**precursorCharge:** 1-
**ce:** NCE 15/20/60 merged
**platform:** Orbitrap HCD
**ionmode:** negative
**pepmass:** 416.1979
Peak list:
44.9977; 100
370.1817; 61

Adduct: [M+HCOO]-
Formula: C16H29N5O3S
Smiles: CCN(C1CCN(C(=O)C(c2cncn2C)N(C)C)CC1)S(C)(=O)=O
